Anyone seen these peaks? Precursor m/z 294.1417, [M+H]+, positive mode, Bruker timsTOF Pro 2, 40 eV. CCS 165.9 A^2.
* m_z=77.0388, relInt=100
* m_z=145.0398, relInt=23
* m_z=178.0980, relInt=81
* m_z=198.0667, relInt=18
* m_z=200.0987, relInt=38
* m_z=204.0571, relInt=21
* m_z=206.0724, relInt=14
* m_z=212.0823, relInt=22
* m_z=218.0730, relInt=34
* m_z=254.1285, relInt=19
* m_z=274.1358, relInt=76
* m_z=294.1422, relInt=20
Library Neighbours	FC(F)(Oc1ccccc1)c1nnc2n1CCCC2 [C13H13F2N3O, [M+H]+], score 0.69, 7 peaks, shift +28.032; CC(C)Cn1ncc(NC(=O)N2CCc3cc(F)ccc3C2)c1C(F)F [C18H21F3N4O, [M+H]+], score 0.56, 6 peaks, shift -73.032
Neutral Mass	293.1340
Formula	C15H17F2N3O
Fragments	274.1358 C15H17FN3O+; 218.0730 C11H9FN3O+; 200.0987 C9H12F2N3+; 178.0980 C9H12N3O+; 77.0388 C6H5+
Smiles	CC1(C)CCc2nnc(C(F)(F)Oc3ccccc3)n2C1
